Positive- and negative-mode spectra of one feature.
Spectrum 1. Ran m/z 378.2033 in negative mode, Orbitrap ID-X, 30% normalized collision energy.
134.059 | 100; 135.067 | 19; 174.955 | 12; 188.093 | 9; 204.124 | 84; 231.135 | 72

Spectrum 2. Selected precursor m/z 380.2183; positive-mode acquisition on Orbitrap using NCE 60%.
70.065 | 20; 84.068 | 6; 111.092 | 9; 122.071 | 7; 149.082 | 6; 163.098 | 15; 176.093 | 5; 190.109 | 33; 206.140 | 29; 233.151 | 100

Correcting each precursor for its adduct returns 379.2106 from 378.2033 as [M-H]-, 379.2110 from 380.2183 as [M+H]+.
Q: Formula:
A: C20H25N7O
Q: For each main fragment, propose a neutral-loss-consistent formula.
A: from the [M-H]- precursor, 231.135 C11H15N6-, 204.124 C10H14N5-, 188.093 C9H10N5-, 135.067 C6H7N4-, 134.059 C6H6N4-
Q: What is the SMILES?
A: CCc1ccc(NC(=O)N2CCN(c3cnn4c(CC)nnc4c3)CC2)cc1
Q: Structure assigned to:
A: 4-{3-ETHYL-[1,2,4]TRIAZOLO[4,3-B]PYRIDAZIN-7-YL}-N-(4-ETHYLPHENYL)PIPERAZINE-1-CARBOXAMIDE
